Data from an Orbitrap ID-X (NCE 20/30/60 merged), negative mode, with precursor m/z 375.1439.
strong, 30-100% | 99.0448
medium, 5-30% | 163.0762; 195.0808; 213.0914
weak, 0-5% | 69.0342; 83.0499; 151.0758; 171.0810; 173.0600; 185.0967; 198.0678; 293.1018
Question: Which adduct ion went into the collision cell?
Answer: [M-H]-
Question: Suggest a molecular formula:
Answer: C20H24O7
Question: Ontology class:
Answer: Lipids and lipid-like molecules > Fatty Acyls > Fatty acid esters
Question: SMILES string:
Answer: C=C1CC(=O)C2OC2(C)CC2OC(=O)C(=C)C2C(O)C1OC(=O)C(C)=CC
